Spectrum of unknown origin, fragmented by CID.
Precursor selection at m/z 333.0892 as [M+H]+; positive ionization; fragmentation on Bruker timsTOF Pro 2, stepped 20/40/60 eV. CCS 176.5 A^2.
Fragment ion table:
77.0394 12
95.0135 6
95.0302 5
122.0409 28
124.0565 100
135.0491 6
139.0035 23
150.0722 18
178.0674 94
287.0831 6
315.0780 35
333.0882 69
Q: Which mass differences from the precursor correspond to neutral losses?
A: H2O (water) to 315.0780
Q: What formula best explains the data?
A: C16H13FN2O5
Q: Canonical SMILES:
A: O=C(O)c1ccc(C(=O)NC2CCN(c3ccccc3F)C2=O)o1
